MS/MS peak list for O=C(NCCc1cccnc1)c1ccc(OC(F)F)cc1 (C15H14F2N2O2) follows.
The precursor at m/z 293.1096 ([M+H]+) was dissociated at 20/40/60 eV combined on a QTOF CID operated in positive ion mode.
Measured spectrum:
BIG PEAKS	106.0656	293.1101
MID-SIZE PEAKS	78.0338	77.0386
SMALL PEAKS	93.0577	273.1044	79.0542
Ion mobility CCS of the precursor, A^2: 169.7
